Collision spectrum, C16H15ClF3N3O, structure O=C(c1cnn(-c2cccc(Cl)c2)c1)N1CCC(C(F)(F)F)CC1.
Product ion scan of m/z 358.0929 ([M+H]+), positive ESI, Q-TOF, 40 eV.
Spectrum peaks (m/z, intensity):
strong (>30%): 205.017 [C10H6ClN2O+]
medium (5-30%): 97.045 [C6H6F+] 117.051 [C6H7F2+] 118.047 [C5H6F2N+]
weak (<5%): 138.053 [C5H7F3N+] 180.064 [C7H9F3NO+]
Ion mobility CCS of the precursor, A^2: 184.2
